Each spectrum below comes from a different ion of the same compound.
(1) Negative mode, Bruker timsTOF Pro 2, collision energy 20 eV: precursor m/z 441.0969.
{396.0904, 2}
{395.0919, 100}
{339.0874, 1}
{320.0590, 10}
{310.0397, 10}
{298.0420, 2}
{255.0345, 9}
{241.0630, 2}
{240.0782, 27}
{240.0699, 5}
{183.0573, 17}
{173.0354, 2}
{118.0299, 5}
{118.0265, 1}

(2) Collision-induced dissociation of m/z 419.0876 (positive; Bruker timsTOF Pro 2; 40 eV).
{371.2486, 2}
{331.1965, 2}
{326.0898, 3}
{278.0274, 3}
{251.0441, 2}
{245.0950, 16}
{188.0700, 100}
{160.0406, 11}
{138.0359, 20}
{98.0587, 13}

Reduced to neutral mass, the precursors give 396.0987 from 441.0969 as [M+HCOO]-; 396.0984 from 419.0876 as [M+Na]+.
1. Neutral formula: C20H17ClN4O3
2. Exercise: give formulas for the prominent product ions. from the [M+HCOO]- precursor, 395.0919 C20H16ClN4O3-, 320.0590 C18H11ClN3O-, 310.0397 C16H9ClN3O2-, 240.0782 C13H10N3O2-, 183.0573 C11H7N2O-
3. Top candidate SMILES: CNC(=O)C1CN(C(=O)c2ccccc2-c2nc(-c3cccc(Cl)c3)no2)C1
